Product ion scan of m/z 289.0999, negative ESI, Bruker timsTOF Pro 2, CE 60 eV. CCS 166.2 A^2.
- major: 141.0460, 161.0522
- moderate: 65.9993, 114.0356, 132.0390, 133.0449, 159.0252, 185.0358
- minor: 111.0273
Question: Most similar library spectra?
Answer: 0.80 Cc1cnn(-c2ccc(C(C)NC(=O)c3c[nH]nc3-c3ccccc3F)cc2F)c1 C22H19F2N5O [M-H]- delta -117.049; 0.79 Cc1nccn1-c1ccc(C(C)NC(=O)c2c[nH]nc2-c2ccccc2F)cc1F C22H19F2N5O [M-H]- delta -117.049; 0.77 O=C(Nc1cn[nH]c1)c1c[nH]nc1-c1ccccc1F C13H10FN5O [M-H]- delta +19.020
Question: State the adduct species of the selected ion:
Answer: [M-H]-
Question: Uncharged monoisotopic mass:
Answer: 290.1067
Question: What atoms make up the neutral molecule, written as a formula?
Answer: C15H15FN2O3
Question: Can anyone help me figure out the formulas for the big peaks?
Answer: 185.0358 C10H5N2O2-, 161.0522 C9H6FN2-, 141.0460 C9H5N2-
Question: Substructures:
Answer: ester; benzene ring; pyrazole; aryl fluoride
Question: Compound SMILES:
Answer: O=C(OC1CCOCC1)c1c[nH]nc1-c1ccccc1F
